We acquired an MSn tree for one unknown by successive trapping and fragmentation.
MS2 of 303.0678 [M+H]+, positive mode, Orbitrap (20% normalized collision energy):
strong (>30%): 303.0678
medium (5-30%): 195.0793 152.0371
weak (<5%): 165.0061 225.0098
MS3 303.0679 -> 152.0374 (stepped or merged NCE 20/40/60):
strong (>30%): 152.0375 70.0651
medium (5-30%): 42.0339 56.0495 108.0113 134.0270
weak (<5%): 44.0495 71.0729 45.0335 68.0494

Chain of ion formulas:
C8H19N2O6S2+ -(C4H9NO3S)-> C4H10NO3S+
{"formula": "C8H18N2O6S2", "smiles": "O=S(=O)(O)CCN1CCN(CCS(=O)(=O)O)CC1", "name": "PIPES"}
